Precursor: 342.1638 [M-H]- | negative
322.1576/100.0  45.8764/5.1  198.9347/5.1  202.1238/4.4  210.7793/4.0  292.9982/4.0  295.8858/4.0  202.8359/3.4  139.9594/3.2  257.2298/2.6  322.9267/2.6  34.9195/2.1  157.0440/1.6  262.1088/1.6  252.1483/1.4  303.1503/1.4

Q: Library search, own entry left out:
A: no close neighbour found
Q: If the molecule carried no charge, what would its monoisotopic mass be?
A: 343.1707
Q: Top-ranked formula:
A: C16H23F2N3O3
Q: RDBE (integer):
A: 6
Q: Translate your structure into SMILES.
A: CCOC1CC(NC(=O)c2ccnn2CC(F)F)C12CCOCC2
Q: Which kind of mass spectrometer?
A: Bruker timsTOF Pro 2
Q: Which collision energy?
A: 20 eV
Q: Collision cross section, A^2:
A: 191.0
